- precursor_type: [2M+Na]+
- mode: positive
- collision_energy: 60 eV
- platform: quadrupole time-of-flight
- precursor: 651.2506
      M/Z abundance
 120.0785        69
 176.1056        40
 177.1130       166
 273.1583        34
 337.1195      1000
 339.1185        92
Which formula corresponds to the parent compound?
C14H22N2O4S
Main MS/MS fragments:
337.1195 C14H22N2NaO4S+, 176.1056 C9H15NNaO+, 120.0785 C6H11NNa+
Top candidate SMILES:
C1(NC(=O)C(C)S(=O)(=O)Cc2cc(C)on2)CCCCC1
